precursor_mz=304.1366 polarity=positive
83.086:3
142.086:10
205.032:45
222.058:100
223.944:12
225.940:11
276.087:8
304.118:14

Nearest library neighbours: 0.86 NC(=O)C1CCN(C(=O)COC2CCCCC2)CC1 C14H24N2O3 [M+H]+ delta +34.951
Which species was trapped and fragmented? [M+H]+
Theoretical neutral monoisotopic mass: 303.1293
Formula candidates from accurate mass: C17H21NO2S (+0.1 ppm), C11H20F3NO5 (-0.1 ppm), C10H21N7S2 (-2.2 ppm), C11H24Cl2FN3O (+4.2 ppm); 16 CHNOPSFCl formulas within 5 ppm
What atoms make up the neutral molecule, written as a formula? C17H21NO2S
Parent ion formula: C17H22NO2S+
Structure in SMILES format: Cc1ccc2cc(S(=O)(=O)NC3CCCCC3)ccc2c1
Instrument: Orbitrap ID-X
Which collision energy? NCE 15%
